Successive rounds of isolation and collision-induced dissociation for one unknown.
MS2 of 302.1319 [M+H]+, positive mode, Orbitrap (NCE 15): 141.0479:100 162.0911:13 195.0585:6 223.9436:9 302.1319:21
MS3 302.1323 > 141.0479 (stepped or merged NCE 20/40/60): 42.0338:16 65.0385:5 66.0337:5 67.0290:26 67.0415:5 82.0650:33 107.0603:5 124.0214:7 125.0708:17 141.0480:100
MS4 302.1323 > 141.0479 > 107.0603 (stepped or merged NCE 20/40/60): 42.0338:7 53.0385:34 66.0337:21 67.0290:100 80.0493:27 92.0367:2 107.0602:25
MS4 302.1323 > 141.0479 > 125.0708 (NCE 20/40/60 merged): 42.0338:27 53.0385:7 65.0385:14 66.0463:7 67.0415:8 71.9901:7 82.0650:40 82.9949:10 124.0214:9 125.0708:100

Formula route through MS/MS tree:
C16H20N3OS+ -(C10H11NO)-> C6H9N2S+ -(H2S)-> C6H7N2+
Formula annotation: C16H19N3OS. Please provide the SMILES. Cc1cccc(NC(=O)CCSc2nc(C)cc(C)n2)c1.
